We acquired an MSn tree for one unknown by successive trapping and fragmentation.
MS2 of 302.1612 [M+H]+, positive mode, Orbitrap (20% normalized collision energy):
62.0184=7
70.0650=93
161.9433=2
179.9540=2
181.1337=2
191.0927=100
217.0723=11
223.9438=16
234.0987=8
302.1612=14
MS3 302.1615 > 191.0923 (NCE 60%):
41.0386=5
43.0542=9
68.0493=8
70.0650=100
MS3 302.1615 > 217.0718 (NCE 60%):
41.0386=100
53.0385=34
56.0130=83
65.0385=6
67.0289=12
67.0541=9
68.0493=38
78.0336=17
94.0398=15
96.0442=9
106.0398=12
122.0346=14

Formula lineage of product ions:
C15H20N5O2+ -(C6H9NO)-> C9H11N4O+
C15H20N5O2+ -(C5H11N)-> C10H9N4O2+
Elemental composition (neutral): C15H19N5O2. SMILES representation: N#Cc1nccnc1OC1CCN(C(=O)NC2CCCC2)C1.
